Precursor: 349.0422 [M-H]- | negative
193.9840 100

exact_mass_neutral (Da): 350.0492. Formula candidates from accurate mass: C16H15ClN2O3S (+0.8 ppm), C22H7FN2O2 (+0.9 ppm), C9H16ClFN2O9 (-9.6 ppm); 133 CHNOPSFCl formulas within 10 ppm. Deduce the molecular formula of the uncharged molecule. C16H15ClN2O3S. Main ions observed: 193.9840 C9H5ClNS-. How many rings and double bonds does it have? 10. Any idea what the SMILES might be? CC1(C(=O)O)CCN(C(=O)c2cnc(-c3ccccc3Cl)s2)C1. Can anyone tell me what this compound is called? 1-[2-(2-chlorophenyl)-1,3-thiazole-5-carbonyl]-3-methylpyrrolidine-3-carboxylic acid. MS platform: Bruker timsTOF Pro 2. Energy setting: 40 eV. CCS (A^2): 199.7.
